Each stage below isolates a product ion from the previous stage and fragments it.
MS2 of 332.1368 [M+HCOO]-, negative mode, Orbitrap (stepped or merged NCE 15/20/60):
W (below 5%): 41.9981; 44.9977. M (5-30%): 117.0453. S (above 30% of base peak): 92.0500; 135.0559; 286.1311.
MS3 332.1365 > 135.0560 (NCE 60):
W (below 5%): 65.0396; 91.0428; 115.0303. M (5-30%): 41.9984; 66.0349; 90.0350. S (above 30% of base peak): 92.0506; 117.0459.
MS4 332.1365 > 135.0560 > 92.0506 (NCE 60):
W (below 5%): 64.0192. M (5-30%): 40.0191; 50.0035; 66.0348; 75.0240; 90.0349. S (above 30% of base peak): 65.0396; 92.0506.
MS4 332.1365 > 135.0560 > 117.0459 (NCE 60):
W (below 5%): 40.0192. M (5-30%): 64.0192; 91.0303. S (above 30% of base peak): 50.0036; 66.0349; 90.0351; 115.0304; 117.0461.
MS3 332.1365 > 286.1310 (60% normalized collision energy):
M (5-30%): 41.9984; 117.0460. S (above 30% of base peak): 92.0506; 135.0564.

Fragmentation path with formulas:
C15H18N5O4- -(C8H11N3O3)-> C7H7N2O- -(CHNO)-> C6H6N-
C15H18N5O4- -(C8H11N3O3)-> C7H7N2O- -(H2O)-> C7H5N2-
C15H18N5O4- -(CH2O2)-> C14H16N5O2-
Formula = C14H17N5O2
Smiles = Cc1cc(CNC(=O)Nc2ccc(C(N)=O)cc2)n(C)n1
